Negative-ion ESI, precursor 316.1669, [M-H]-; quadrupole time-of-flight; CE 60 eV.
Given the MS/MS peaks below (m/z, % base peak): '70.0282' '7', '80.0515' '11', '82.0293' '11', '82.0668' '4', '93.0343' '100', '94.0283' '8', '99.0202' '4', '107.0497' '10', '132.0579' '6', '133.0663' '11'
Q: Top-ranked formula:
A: C17H23N3O3
Q: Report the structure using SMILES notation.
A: CC(Cc1ccc(O)cc1)NC(=O)N1CCN(C2CC2)C(=O)C1
Q: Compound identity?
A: 4-cyclopropyl-N-[1-(4-hydroxyphenyl)propan-2-yl]-3-oxopiperazine-1-carboxamide
